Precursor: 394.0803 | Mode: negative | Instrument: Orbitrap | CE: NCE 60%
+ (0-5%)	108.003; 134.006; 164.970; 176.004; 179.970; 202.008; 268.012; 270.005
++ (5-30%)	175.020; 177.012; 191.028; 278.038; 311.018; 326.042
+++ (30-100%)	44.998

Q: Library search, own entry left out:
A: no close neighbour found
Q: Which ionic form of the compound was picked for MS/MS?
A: [M+HCOO]-
Q: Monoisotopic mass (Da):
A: 349.0818
Q: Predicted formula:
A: C14H20FNO4S2
